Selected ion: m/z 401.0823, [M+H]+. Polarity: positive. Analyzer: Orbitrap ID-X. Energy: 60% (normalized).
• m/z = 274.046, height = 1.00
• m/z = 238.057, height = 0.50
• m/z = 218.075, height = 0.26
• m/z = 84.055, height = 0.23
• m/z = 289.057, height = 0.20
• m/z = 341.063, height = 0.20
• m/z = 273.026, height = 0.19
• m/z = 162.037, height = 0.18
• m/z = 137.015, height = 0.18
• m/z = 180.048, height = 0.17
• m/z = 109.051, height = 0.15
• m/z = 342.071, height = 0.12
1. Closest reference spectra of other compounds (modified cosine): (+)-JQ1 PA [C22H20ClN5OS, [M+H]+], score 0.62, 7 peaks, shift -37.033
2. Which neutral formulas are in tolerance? C10H18F5N4O3PS (-1.8 ppm), C19H17ClN4O2S (-2.6 ppm), C25H14F2OS (+4.2 ppm); 116 CHNOPSFCl formulas within 5 ppm
3. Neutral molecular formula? C19H17ClN4O2S
4. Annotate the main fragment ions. 341.063 C17H14ClN4S+; 274.046 C15H13ClNS+; 218.075 C11H12N3S+; 180.048 C9H10NOS+; 162.037 C9H8NS+; 84.055 C3H6N3+
5. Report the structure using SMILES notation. Cc1sc2c(c1C)C(c1ccc(Cl)cc1)=NC(CC(=O)O)c1nnc(C)n1-2
